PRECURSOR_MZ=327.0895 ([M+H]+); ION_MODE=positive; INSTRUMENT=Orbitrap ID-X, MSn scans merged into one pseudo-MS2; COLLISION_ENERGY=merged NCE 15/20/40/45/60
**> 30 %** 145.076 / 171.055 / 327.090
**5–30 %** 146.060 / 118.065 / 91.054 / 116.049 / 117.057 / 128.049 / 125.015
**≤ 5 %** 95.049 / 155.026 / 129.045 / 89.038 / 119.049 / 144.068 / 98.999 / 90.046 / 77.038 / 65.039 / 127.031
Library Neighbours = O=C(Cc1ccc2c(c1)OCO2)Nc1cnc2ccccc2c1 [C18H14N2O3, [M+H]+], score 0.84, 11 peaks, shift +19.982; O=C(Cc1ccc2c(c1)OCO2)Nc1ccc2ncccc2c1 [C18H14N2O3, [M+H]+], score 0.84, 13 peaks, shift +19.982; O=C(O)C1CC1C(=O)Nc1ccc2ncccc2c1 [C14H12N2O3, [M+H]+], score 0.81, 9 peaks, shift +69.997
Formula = C18H15ClN2O2
Fragments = 171.055 C10H7N2O+, 146.060 C9H8NO+, 145.076 C9H9N2+
Diagnostic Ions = 125.015 = chlorobenzyl, 91.054 = benzyl/tropylium
Smiles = COc1ccc(Cl)cc1CC(=O)Nc1cncc2ccccc12
Name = 2-(5-chloro-2-methoxyphenyl)-N-(isoquinolin-4-yl)acetamide
